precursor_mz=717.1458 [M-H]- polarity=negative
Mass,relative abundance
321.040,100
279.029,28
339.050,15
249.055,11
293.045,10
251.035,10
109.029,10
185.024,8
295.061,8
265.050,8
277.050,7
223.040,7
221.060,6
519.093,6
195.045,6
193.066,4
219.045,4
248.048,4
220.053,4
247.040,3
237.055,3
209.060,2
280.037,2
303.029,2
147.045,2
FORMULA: C36H30O16
SMILES: O=C(C=Cc1ccc(O)c(O)c1C(=Cc1ccc(O)c(O)c1)C(=O)OC(Cc1ccc(O)c(O)c1)C(=O)O)OC(Cc1ccc(O)c(O)c1)C(=O)O
NAME: Salvianolic acid E
REPORTED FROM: Salvia miltiorrhiza
INSTRUMENT: Orbitrap ID-X, MSn scans merged into one pseudo-MS2
COLLISION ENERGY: merged NCE 15/20/30/40/60
